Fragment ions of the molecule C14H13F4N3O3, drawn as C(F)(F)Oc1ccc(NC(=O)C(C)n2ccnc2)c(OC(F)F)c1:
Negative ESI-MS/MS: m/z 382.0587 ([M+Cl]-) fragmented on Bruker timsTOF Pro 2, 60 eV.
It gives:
>30%: 106.0288	116.0126	136.0209	154.0286	174.0375
5-30%: 126.0359	132.0080	174.0284
<5%: 175.0470
CCS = 263.1
